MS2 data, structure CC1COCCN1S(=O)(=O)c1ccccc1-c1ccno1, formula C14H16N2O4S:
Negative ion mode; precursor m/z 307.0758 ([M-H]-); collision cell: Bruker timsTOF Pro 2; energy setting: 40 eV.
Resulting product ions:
{"data": [
  {"peak_mz": 115.042, "height": 100},
  {"peak_mz": 143.037, "height": 18},
  {"peak_mz": 144.045, "height": 15},
  {"peak_mz": 66.000, "height": 10},
  {"peak_mz": 182.028, "height": 9},
  {"peak_mz": 141.001, "height": 6},
  {"peak_mz": 164.038, "height": 6},
  {"peak_mz": 307.076, "height": 3},
  {"peak_mz": 102.035, "height": 3},
  {"peak_mz": 108.004, "height": 3},
  {"peak_mz": 196.043, "height": 3},
  {"peak_mz": 181.991, "height": 2}
]}
Ion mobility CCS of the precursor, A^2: 163.2
